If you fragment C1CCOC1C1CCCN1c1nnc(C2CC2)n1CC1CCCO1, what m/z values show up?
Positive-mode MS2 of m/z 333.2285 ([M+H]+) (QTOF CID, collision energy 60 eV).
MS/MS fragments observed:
67.054 (27) [C5H7+]
69.034 (12) [C4H5O+]
77.039 (11) [C6H5+]
79.054 (29) [C6H7+]
85.065 (28) [C5H9O+]
91.054 (21) [C7H7+]
97.065 (16) [C6H9O+]
108.056 (13) [C5H6N3+]
125.083 (42)
125.096 (11) [C8H13O+]
135.067 (23) [C6H7N4+]
137.083 (97) [C6H9N4+]
149.083 (12) [C7H9N4+]
151.098 (26) [C7H11N4+]
163.098 (50) [C8H11N4+]
175.097 (11) [C9H11N4+]
177.114 (100) [C9H13N4+]
189.113 (14) [C10H13N4+]
203.129 (25) [C11H15N4+]
249.171 (23) [C13H21N4O+]
CCS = 179.4
